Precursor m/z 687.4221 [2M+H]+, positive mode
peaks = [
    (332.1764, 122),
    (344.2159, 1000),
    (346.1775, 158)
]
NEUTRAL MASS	343.2071
FORMULA	C17H27F2N3O2
INSTRUMENT	Bruker timsTOF Pro 2
COLLISION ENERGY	20 eV
CCS	249.6
